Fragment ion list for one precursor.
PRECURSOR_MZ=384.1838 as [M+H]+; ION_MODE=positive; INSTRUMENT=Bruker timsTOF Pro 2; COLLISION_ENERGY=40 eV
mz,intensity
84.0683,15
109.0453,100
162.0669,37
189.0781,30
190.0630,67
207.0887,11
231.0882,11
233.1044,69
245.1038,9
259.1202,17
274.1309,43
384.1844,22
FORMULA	C20H22FN5O2
SMILES	C1CN(C(=O)c2cc(C)nc3c2c(=O)[nH]n3C)CCN1Cc1cccc(F)c1
NAME	4-{4-[(3-fluorophenyl)methyl]piperazine-1-carbonyl}-1,6-dimethyl-1H,2H,3H-pyrazolo[3,4-b]pyridin-3-one
